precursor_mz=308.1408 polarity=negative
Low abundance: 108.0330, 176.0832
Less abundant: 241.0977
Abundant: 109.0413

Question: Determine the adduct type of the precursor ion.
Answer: [M-H]-
Question: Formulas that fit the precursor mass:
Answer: C9H21FN7O2P (+0.8 ppm), C18H19N3O2 (+1.1 ppm), C15H20FN3O3 (-2.6 ppm), C13H19F4N3O (+5.3 ppm), C11H16FN9O (+6.1 ppm); 27 CHNOPSFCl formulas within 10 ppm
Question: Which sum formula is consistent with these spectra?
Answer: C18H19N3O2
Question: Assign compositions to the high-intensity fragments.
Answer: 241.0977 C14H13N2O2-; 109.0413 C5H5N2O-
Question: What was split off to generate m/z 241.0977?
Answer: C4H5N
Question: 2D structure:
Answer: Cc1ccc(CC(=O)Nc2ncccc2OCCCC#N)cc1
Question: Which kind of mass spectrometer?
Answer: Bruker timsTOF Pro 2
Question: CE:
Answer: 20/40/60 eV combined
Question: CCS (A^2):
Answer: 174.1
